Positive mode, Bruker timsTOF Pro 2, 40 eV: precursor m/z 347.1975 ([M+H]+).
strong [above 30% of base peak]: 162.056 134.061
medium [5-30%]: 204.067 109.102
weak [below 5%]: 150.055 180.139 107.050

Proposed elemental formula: C19H26N2O4. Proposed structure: CC(C)C1CC(NC(=O)CCN2C(=O)COc3ccccc32)CCO1. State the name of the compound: 3-(3-oxo-3,4-dihydro-2H-1,4-benzoxazin-4-yl)-N-[2-(propan-2-yl)oxan-4-yl]propanamide.
